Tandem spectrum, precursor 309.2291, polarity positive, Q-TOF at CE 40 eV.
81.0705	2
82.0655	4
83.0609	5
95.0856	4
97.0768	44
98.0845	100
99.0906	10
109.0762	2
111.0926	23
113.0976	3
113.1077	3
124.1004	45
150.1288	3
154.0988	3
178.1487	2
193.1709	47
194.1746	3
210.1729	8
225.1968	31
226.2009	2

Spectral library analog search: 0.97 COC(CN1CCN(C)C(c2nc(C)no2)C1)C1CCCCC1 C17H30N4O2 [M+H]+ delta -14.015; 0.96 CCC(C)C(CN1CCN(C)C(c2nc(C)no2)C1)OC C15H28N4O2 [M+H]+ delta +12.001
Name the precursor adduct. [M+H]+
Formula: C16H28N4O2
Translate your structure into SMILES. COC(CN1CCN(C)C(c2nc(C)no2)C1)C1CCCC1
